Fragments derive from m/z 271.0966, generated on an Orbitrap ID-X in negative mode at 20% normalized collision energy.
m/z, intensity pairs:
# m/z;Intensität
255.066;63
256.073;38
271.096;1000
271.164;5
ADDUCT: [M-H]-
FORMULA: C16H16O4
FRAGMENTS: 256.073 C15H12O4-, 255.066 C15H11O4-
GROUPS: phenol, methoxy, benzene ring
SMILES: COc1cc(C=Cc2ccc(O)c(O)c2)cc(OC)c1
NAME: 3'-Hydroxypterostilbene
REPORTED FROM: Sphaerophysa salsula
